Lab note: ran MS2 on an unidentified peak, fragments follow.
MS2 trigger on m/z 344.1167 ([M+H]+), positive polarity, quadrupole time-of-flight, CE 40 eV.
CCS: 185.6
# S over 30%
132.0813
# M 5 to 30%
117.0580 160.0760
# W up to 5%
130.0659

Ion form [M+H]+; neutral M computed as 344.1167 - 1.0073 = 343.1094.
Candidates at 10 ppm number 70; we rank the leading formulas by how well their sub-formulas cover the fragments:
C18H18ClN3O2 +1.9 ppm, 100%
C14H11F2N9 -3.3 ppm, 100%
C16H14F5N3 -4.0 ppm, 100%
C14H11F2N9 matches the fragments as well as C18H18ClN3O2; still, the formula is C18H18ClN3O2 (+1.9 ppm, RDBE 11).
How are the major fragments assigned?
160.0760 C10H10NO+, loss of C8H9ClN2O
132.0813 C9H10N+, loss of C9H9ClN2O2
130.0659 C9H8N+, loss of C9H11ClN2O2
117.0580 C8H7N+, loss of C10H12ClN2O2
Fragment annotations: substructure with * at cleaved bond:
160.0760 *C(=O)C1CCCc2cccnc21
132.0813 *C1CCCc2cccnc21
130.0659 *C1CCCc2cccnc21
117.0580 *CCCc1cccnc1*
Everything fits CC(=O)Nc1ccc(NC(=O)C2CCCc3cccnc32)c(Cl)c1, a C18H18ClN3O2 molecule.
